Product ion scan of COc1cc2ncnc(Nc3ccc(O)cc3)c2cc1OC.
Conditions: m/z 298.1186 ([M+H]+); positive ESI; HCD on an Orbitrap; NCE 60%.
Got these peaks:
224.0824[8] C13H10N3O+
225.0901[3]
236.0827[4] C14H10N3O+
237.0902[6]
252.0773[7] C14H10N3O2+
253.0852[6]
254.0929[29] C14H12N3O2+
264.0775[2] C15H10N3O2+
282.0883[100] C15H12N3O3+
283.0965[2] C15H13N3O3+
298.1195[2] C16H16N3O3+
